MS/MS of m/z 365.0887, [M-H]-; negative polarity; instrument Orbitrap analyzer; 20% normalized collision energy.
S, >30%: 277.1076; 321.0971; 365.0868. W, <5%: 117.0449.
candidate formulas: C21H19ClN2S (+0.6 ppm), C14H18F3N2O4P (+1.0 ppm), C18H14N4O5 (-1.2 ppm); 69 CHNOPSFCl formulas within 5 ppm
formula: C18H14N4O5
neutral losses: CO2 (carbon dioxide) to 321.0971
smiles: O=C(O)c1cccc(Nc2nccc(Nc3ccc(O)c(C(=O)O)c3)n2)c1
